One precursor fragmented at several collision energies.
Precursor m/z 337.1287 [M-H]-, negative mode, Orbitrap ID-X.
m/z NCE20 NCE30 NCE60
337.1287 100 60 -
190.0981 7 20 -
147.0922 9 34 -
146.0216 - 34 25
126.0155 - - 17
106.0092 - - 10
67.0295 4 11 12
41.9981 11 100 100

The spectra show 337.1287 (C16H16F3N4O-) as the strongest signal at low energy, with 41.9981 (CNO-) taking its place at high energy.
Main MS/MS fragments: 190.0981 C10H12N3O-, 147.0922 C9H11N2-, 146.0216 C6H3F3N-, 126.0155 C6H2F2N-, 106.0092 C6HFN-, 67.0295 C3H3N2-, 41.9981 CNO-. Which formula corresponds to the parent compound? C16H17F3N4O. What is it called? 2-{4-[(1H-imidazol-2-yl)methyl]piperidine-1-carbonyl}-3-(trifluoromethyl)pyridine. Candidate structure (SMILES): O=C(c1ncccc1C(F)(F)F)N1CCC(Cc2ncc[nH]2)CC1.
